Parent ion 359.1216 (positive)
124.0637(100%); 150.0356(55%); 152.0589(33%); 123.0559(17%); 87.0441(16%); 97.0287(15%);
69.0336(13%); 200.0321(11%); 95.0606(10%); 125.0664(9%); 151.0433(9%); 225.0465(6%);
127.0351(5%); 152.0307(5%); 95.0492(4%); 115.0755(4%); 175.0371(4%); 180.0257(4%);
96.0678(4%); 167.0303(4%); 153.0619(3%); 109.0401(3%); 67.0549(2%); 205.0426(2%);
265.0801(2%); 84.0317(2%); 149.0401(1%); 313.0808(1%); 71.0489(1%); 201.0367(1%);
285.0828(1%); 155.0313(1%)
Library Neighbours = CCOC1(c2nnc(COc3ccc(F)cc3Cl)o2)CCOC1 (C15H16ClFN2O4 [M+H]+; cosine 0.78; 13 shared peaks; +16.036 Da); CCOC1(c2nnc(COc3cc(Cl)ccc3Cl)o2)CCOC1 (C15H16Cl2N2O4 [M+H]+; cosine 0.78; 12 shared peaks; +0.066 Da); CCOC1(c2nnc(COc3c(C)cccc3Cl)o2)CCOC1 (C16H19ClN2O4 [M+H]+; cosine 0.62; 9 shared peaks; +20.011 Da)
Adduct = [M+H]+
Formula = C16H17F3N2O4
Smiles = CCOC1(c2nnc(COc3ccccc3C(F)(F)F)o2)CCOC1
Name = 2-(3-ethoxyoxolan-3-yl)-5-{[2-(trifluoromethyl)phenoxy]methyl}-1,3,4-oxadiazole
Instrument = Bruker timsTOF Pro 2
Collision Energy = 40 eV
Ccs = 174.7
